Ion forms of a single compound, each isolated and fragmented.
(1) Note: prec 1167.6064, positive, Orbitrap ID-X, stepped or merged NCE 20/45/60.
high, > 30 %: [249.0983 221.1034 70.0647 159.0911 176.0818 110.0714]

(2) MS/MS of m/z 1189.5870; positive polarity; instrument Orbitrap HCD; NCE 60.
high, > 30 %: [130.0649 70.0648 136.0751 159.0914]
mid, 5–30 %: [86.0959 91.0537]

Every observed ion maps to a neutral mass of 1166.5991 from 1167.6064 as [M+H]+, 1166.5978 from 1189.5870 as [M+Na]+.
Q: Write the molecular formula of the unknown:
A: C56H78N16O12
Q: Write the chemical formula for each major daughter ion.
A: from the [M+H]+ precursor, 249.0983 C11H13N4O3+; 221.1034 C10H13N4O2+; 159.0911 C10H11N2+; 110.0714 C5H8N3+; 70.0647 C4H8N+
Q: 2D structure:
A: CCNC(=O)C1CCCN1C(=O)C(CCCN=C(N)N)NC(=O)C(CC(C)C)NC(=O)C(C)NC(=O)C(Cc1ccc(O)cc1)NC(=O)C(CO)NC(=O)C(Cc1c[nH]c2ccccc12)NC(=O)C(Cc1cnc[nH]1)NC(=O)C1CCC(=O)N1
Q: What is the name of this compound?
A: Alarelin
